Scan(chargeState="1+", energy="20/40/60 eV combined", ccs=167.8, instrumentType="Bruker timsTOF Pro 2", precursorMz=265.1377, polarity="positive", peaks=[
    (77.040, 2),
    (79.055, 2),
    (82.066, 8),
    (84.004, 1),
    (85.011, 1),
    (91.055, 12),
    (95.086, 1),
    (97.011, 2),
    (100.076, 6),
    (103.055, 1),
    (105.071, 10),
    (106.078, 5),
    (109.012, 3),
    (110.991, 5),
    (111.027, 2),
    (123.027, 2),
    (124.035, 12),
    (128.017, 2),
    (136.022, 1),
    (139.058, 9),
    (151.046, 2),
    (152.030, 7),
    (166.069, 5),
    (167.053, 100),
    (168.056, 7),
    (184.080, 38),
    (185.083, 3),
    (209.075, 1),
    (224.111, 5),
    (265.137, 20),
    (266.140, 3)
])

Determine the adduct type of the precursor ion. [M+H]+. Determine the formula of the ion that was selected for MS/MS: C14H21N2OS+. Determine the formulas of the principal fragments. 184.080 C9H14NOS+; 167.053 C9H11OS+; 124.035 C7H8S+. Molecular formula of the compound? C14H20N2OS. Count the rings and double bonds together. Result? 6. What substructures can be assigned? amide; nitrile; thiophene. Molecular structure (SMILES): CCC(CC#N)NC(=O)c1ccc(C(C)(C)C)s1.
